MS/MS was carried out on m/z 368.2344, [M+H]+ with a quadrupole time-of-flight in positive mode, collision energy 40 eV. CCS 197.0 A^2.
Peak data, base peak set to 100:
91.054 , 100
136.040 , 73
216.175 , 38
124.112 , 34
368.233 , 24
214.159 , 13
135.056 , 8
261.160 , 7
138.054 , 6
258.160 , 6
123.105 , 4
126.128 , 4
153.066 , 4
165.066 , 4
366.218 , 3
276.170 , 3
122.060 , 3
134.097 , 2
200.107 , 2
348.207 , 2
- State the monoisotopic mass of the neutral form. 367.2260
- Precursor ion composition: C22H30N3O2+
- Fragment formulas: 261.160 C15H21N2O2+, 216.175 C15H22N+, 214.159 C15H20N+, 138.054 C7H8NO2+, 136.040 C7H6NO2+, 135.056 C7H7N2O+, 124.112 C8H14N+, 91.054 C7H7+
- Interpret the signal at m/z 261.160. C15H21N2O2+
- The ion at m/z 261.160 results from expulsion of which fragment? C7H9N
- Do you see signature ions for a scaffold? 91.054 = benzyl/tropylium
- Which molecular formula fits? C22H29N3O2
- Ring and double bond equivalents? 10
- Contained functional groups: amide, tertiary amine, benzene ring, pyridine, piperidine
- Candidate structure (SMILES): CCC1(CNC(=O)c2cccn(C)c2=O)CCN(Cc2ccccc2)CC1
